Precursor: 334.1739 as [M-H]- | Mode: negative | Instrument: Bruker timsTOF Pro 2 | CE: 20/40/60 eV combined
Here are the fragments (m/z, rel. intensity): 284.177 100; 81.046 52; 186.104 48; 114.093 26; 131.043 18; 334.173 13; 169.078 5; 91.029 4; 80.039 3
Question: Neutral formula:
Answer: C18H23F2N3O
Question: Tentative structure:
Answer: CC(C)CCC(=O)NC(Cc1nccn1C(F)F)c1ccccc1
